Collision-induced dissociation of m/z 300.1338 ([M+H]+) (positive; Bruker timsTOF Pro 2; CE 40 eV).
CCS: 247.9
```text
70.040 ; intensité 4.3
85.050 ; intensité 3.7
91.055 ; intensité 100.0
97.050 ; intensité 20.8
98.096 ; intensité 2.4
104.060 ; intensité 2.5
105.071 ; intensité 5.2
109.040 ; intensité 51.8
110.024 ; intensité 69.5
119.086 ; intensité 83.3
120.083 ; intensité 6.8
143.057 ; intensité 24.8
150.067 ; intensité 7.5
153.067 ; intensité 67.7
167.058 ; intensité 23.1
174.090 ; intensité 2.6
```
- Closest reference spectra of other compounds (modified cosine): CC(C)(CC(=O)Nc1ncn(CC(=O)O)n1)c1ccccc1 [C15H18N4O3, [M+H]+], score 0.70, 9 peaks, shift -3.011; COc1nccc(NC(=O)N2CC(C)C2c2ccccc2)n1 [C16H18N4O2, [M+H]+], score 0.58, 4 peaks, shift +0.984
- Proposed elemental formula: C16H17N3O3
- Best-matching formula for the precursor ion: C16H18N3O3+
- Assign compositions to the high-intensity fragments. 153.067 C7H9N2O2+, 110.024 C5H4NO2+, 91.055 C7H7+
- Inferred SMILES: Cc1ccccc1C1C(=O)NCCN1C(=O)c1ncoc1C
